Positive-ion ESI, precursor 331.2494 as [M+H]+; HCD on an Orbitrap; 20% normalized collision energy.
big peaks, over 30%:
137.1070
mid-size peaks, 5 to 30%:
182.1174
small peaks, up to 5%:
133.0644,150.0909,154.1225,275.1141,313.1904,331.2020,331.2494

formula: C19H30N4O
smiles: Cn1ccnc1C1N(C(=O)NCC(C)(C)C2=CCCC2)CC1(C)C
